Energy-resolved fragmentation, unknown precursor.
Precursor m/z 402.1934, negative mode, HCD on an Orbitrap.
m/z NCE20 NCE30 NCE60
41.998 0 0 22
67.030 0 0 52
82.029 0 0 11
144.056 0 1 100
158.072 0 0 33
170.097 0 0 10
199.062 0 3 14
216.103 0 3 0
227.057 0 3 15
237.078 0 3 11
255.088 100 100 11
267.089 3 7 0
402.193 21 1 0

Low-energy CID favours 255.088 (C13H11N4O2-), whereas high-energy CID favours 144.056 (C8H6N3-).
Give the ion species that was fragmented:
[M-H]-
Top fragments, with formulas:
255.088 C13H11N4O2-; 237.078 C13H9N4O-; 199.062 C10H7N4O-; 170.097 C12H12N-; 158.072 C9H8N3-; 144.056 C8H6N3-; 82.029 C4H4NO-; 67.030 C3H3N2-
Best-fit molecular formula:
C23H25N5O2
SMILES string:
Cc1cc(C)c(N2CC(C(=O)NCc3ccnc(-n4ccnc4)c3)CC2=O)c(C)c1
